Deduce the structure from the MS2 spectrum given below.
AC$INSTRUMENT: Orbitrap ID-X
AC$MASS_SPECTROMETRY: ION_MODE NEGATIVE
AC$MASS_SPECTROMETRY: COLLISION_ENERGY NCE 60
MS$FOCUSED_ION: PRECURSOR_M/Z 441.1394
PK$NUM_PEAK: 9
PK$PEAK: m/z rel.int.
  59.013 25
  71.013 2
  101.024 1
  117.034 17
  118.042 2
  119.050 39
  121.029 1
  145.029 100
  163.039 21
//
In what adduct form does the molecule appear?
[M-H]-
Which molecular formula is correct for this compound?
C20H26O11
What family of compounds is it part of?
Lipids and lipid-like molecules / Glycerolipids
Proposed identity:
Regaloside I
Structure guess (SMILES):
CC(=O)OCC(COC1OC(CO)C(O)C(O)C1O)OC(=O)C=Cc1ccc(O)cc1
